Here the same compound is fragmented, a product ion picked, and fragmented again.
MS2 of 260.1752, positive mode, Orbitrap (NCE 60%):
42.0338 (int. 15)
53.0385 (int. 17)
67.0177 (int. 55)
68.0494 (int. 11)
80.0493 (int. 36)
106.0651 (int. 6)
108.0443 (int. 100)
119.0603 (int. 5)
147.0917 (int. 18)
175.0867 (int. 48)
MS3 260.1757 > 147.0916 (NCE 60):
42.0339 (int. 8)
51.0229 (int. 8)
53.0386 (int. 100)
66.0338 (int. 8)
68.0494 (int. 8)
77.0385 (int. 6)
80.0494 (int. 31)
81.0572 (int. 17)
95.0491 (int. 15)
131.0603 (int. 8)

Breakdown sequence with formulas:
C15H22N3O+ -(C6H11NO)-> C9H11N2+
adduct	[M+H]+
formula	C15H21N3O
smiles	Cc1nc(C2CC2)nc(C)c1C(=O)NCC1CCC1
